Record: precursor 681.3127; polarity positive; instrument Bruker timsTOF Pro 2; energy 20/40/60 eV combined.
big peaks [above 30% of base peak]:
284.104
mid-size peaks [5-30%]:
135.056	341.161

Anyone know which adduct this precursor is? [2M+H]+. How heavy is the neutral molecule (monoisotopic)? 340.1535. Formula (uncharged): C18H20N4O3. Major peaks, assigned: 341.161 C18H21N4O3+; 284.104 C15H14N3O3+; 135.056 C7H7N2O+. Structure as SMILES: COc1ccc(NC(=O)c2cc(C3CC3)[nH]n2)c(C(=O)NC2CC2)c1.
